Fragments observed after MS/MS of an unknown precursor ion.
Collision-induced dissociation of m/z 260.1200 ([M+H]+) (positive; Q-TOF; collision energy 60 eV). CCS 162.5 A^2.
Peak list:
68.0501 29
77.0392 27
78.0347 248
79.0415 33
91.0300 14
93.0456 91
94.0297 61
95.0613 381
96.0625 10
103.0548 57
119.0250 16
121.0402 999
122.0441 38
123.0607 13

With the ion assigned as [M+H]+, the free molecule has mass 260.1200 - 1.0073 = 259.1127.
formula_candidates=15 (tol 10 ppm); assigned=C14H14FN3O; error=+2.4 ppm; rdbe=9
Peak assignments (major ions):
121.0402 C6H5N2O+, loss of C8H10FN
103.0548 C8H7+, loss of C6H8FN3O
Structural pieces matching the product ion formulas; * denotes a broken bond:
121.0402 *C(=O)Nc1cccnc1
103.0548 *c1cccc(C(*)C)c1
The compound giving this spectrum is 1-[1-(3-fluorophenyl)ethyl]-3-(pyridin-3-yl)urea, C14H14FN3O, SMILES c1(NC(=O)NC(C)c2cccc(F)c2)cccnc1.
